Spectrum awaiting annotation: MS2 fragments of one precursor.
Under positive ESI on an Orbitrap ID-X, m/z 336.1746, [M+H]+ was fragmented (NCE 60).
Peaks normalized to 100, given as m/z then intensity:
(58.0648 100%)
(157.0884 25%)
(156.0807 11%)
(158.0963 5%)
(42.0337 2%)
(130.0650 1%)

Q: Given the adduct [M+H]+, what is the neutral mass? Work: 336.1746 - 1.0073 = 335.1673 Da.
Only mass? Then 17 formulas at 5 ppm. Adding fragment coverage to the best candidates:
C25H21N -0.2 ppm, 100%
C15H19F2N7 +1.0 ppm, 100%
C17H25N3O2S +1.7 ppm, 100%
Fragment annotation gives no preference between C17H25N3O2S and C25H21N; C17H25N3O2S is the formula (+1.7 ppm, RDBE 7).
How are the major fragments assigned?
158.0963 C11H12N+, loss of C6H14N2O2S
157.0884 C11H11N+, loss of C6H15N2O2S
156.0807 C11H10N+, loss of C6H16N2O2S
58.0648 C3H8N+, loss of C14H18N2O2S; dimethyliminium
Observed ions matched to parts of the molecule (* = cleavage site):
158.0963 *CCc1c[nH]c2ccc(C*)cc12
157.0884 *CCc1c[nH]c2ccc(C*)cc12
156.0807 *CCc1c[nH]c2ccc(C*)cc12
58.0648 *CN(C)C
Q: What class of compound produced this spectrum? Organoheterocyclic compounds > Indoles and derivatives > Tryptamines and derivatives
The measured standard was Almotriptan (C17H25N3O2S), SMILES CN(C)CCc1c[nH]c2ccc(CS(=O)(=O)N3CCCC3)cc12.
